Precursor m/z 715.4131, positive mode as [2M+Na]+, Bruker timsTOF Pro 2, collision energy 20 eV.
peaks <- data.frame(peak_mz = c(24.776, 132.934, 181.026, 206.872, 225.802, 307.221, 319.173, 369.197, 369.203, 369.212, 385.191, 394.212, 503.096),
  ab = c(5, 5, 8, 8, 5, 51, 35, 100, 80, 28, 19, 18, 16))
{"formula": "C17H26N6O2", "smiles": "CCN1CCOC(CNC(=O)CCn2cccn2)C1c1nccn1C"}
